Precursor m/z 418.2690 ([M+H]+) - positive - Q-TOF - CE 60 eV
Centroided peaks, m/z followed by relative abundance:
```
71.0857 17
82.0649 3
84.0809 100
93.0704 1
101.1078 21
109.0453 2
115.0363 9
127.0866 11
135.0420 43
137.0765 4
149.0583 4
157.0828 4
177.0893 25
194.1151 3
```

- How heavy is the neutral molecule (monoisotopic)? 417.2603
- Report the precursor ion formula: C21H35F3N3O2+
- Which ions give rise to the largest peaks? 177.0893 C9H12F3+; 135.0420 C6H6F3+; 101.1078 C5H13N2+; 84.0809 C5H10N+; 71.0857 C5H11+
- m/z 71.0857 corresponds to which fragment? C5H11+
- Which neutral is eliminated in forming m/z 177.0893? C12H23N3O2
- Informative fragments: 84.0809 = tetrahydropyridinium (piperidine type)
- What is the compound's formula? C21H34F3N3O2
- RDB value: 5
- Structural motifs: amide; urea; piperidine; trifluoromethyl
- Title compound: 3-[1-(2-ethylbutanoyl)piperidin-4-yl]-1-[4-(trifluoromethyl)bicyclo[2.2.2]octan-1-yl]urea
- Putative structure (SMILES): CCC(CC)C(=O)N1CCC(NC(=O)NC23CCC(C(F)(F)F)(CC2)CC3)CC1
